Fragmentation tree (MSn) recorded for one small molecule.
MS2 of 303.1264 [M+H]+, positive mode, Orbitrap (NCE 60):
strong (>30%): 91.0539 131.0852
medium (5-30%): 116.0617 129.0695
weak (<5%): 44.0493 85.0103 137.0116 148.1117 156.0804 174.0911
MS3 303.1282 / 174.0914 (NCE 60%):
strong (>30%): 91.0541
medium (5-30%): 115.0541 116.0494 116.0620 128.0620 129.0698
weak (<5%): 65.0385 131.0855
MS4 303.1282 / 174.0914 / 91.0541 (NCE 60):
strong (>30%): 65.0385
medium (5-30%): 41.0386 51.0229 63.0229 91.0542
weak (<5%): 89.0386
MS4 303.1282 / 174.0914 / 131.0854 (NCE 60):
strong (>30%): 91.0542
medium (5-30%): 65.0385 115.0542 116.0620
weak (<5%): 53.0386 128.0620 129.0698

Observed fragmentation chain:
C15H19N4OS+, minus C4H7N3S gives C11H12NO+, minus C4H5NO gives C7H7+
C15H19N4OS+, minus C4H7N3S gives C11H12NO+, minus CHNO gives C10H11+
Assigned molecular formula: C15H18N4OS. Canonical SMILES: CC(NC(=O)N1Cc2ccccc2CC1C)c1csnn1.
